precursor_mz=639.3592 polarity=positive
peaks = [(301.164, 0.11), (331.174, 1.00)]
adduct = [2M+Na]+
formula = C15H24N4O3
fragments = 331.174 C15H24N4NaO3+
instrument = Bruker timsTOF Pro 2
collision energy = 40 eV
ccs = 240.6
